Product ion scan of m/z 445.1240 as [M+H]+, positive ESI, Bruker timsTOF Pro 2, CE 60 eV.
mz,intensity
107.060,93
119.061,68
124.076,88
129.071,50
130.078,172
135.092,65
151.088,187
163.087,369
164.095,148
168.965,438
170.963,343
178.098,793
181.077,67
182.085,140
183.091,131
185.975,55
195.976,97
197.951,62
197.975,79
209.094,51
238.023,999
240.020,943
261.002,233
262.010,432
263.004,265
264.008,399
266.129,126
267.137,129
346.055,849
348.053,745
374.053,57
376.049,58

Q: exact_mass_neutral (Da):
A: 444.1161
Q: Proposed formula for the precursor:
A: C21H26BrN4O2+
Q: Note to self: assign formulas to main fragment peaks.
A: 346.055 C16H17BrN3O+, 262.010 C12H11BrN2+, 238.023 C11H13BrN+, 178.098 C9H12N3O+, 168.965 C7H6Br+
Q: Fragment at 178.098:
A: C9H12N3O+
Q: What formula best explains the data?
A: C21H25BrN4O2
Q: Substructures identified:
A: amide; tertiary amine; aniline nitrogen; benzene ring; pyridine; morpholine; pyrrolidine
Q: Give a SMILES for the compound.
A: O=C(Nc1ccc(N2CCOCC2)cn1)C(c1ccc(Br)cc1)N1CCCC1
